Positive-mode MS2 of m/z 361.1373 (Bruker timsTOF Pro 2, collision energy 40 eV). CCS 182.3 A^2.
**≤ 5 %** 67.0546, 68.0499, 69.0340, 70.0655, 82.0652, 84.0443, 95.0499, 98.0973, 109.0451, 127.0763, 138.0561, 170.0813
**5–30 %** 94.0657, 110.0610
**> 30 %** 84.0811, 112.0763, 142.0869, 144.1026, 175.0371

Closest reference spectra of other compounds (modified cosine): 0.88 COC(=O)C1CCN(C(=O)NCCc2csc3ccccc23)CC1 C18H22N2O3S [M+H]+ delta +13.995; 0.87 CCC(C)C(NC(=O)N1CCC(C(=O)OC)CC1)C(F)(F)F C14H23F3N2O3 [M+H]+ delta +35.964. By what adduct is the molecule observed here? [M+H]+. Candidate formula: C16H19F3N2O4. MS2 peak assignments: 144.1026 C7H14NO2+; 112.0763 C6H10NO+; 84.0811 C5H10N+. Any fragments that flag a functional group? 84.0811 = tetrahydropyridinium (piperidine type). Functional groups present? ester; methoxy; urea; benzene ring; piperidine; trifluoromethyl. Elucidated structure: COC(=O)C1CCN(C(=O)NCc2ccc(OC(F)(F)F)cc2)CC1.
